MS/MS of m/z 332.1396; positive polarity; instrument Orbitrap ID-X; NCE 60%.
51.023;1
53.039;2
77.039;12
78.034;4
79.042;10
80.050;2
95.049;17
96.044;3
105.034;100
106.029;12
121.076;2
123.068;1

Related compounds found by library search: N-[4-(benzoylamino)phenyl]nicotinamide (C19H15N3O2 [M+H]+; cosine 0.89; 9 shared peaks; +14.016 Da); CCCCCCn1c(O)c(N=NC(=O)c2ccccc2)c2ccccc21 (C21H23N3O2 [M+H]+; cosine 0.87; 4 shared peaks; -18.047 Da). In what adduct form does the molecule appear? [M+H]+. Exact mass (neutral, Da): 331.1321. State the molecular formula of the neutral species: C20H17N3O2. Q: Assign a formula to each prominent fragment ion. 106.029 C6H4NO+, 105.034 C7H5O+, 79.042 C5H5N+, 78.034 C5H4N+, 77.039 C6H5+. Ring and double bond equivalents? 14. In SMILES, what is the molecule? Cc1cc(NC(=O)c2ccncc2)ccc1NC(=O)c1ccccc1.
